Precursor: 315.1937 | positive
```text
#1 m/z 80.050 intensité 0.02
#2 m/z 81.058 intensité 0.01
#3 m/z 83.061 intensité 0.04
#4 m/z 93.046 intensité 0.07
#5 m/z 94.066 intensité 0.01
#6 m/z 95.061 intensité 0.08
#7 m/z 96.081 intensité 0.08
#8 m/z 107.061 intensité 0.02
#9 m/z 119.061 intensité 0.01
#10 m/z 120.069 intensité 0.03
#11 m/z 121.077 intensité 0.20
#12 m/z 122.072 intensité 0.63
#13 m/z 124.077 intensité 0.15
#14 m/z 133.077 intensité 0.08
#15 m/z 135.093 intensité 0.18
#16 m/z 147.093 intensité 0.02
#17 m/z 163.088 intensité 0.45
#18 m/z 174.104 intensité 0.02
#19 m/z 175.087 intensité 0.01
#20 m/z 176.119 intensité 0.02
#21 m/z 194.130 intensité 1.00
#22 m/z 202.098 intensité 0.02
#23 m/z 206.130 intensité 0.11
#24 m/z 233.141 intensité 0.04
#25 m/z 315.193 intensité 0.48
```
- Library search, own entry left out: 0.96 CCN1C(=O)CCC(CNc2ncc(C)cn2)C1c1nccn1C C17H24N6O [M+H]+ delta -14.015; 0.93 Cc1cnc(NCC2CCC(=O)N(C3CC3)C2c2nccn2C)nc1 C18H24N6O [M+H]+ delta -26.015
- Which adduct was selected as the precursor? [M+H]+
- Neutral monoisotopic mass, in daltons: 314.1855
- State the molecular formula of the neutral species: C16H22N6O
- Structure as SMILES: Cc1cnc(NCC2CCC(=O)N(C)C2c2nccn2C)nc1
- Substance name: (5R,6S)-1-methyl-6-(1-methyl-1H-imidazol-2-yl)-5-{[(5-methylpyrimidin-2-yl)amino]methyl}piperidin-2-one
- Instrument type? Bruker timsTOF Pro 2
- CE: stepped 20/40/60 eV
- CCS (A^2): 173.4
